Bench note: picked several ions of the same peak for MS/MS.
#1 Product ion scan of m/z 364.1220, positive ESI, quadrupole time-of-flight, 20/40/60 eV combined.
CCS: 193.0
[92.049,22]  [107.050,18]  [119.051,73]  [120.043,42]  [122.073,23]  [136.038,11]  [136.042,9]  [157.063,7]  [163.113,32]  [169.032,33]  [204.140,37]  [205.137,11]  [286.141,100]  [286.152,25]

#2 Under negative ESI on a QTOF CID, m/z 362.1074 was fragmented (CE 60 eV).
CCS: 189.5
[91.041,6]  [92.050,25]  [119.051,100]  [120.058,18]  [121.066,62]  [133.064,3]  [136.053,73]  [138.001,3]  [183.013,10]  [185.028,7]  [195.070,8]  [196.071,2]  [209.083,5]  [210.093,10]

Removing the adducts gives 363.1147 from 364.1220 as [M+H]+; 363.1147 from 362.1074 as [M-H]-.
FORMULA: C18H21NO5S
FRAGMENTS: from the [M-H]- precursor, 185.028 C8H9O3S-, 183.013 C8H7O3S-, 121.066 C8H9O-, 119.051 C8H7O-, 92.050 C6H6N-
SMILES: Cc1cc(S(=O)(=O)Nc2cccc(C(=O)O)c2)c(OCCC)cc1C
